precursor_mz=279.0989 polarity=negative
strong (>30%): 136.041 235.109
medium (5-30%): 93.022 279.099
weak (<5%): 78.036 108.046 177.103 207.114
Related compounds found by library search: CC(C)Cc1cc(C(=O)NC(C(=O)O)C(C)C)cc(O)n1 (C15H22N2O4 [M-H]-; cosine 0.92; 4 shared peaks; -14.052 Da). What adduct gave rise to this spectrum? [M-H]-. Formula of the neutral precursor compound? C13H16N2O5. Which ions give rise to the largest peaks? 235.109 C12H15N2O3-, 136.041 C7H6NO2-, 108.046 C6H6NO-, 93.022 C5H3NO-. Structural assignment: CCCC(NC(=O)c1cccc(C(=O)OC)n1)C(=O)O. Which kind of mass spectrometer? Bruker timsTOF Pro 2. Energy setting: 20/40/60 eV combined. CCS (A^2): 171.8.
